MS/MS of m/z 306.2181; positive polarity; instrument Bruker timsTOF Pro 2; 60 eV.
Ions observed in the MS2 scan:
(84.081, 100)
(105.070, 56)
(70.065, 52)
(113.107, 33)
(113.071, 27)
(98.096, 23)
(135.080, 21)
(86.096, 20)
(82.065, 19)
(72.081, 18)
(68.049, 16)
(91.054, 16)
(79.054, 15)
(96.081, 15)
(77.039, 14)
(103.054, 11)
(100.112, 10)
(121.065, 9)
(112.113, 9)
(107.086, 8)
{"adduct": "[M+H]+", "neutral_mass": "305.2103", "precursor_ion": "C17H28N3O2+", "fragments": "135.080 C9H11O+; 113.107 C6H13N2+; 113.071 C5H9N2O+; 105.070 C8H9+; 98.096 C6H12N+; 86.096 C5H12N+; 84.081 C5H10N+; 70.065 C4H8N+", "formula": "C17H27N3O2", "rdbe": "6", "groups": "tertiary amine, urea, benzene ring", "smiles": "O(CCCN1CCCN(C(N)=O)CC1)c1c(C)cccc1C", "name": "4-[3-(2,6-dimethylphenoxy)propyl]-1,4-diazepane-1-carboxamide"}
